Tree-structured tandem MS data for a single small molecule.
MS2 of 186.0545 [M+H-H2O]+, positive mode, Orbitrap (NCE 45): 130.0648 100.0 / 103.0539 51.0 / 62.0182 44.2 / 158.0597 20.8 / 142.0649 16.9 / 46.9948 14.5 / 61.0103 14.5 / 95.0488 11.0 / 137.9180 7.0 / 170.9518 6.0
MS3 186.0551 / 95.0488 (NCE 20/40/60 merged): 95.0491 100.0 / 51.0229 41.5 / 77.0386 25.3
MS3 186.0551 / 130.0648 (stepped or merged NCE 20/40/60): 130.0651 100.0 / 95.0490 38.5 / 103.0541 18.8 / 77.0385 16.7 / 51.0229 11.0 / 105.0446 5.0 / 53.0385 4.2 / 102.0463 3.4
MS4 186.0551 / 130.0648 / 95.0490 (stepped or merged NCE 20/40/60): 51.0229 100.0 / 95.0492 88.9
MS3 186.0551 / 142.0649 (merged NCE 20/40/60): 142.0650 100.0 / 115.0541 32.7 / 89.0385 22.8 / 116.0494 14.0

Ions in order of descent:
C11H8NO2+, minus C2O2 gives C9H8N+
C11H8NO2+, minus CO2 gives C10H8N+
formula: C11H9NO3
smiles: Cc1cccc2c(=O)c(C(=O)O)c[nH]c12
